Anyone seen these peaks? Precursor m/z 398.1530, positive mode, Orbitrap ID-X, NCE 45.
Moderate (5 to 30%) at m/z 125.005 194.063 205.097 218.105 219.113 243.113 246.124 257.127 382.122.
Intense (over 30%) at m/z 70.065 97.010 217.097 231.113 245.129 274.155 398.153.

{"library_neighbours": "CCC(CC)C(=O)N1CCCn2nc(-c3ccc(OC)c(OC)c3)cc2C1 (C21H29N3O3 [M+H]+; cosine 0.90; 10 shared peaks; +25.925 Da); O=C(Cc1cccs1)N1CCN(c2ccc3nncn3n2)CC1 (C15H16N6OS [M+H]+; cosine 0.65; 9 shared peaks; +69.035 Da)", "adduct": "[M+H]+", "formula": "C21H23N3O3S", "smiles": "N1(C(=O)Cc2cccs2)CCCn2nc(-c3ccc(OC)c(OC)c3)cc2C1"}
